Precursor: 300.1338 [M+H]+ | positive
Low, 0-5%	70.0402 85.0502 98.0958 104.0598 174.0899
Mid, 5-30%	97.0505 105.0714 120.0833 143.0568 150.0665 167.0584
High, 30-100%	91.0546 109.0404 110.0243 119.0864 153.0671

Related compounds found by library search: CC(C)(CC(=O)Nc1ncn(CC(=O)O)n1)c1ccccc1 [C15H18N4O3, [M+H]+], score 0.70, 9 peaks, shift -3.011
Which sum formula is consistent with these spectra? C16H17N3O3
Proposed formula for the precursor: C16H18N3O3+
What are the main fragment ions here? 153.0671 C7H9N2O2+; 150.0665 C7H8N3O+; 110.0243 C5H4NO2+; 109.0404 C5H5N2O+; 91.0546 C7H7+
Output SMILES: Cc1ccccc1C1C(=O)NCCN1C(=O)c1ncoc1C
MS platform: Bruker timsTOF Pro 2
Which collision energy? 40 eV
CCS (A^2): 247.9
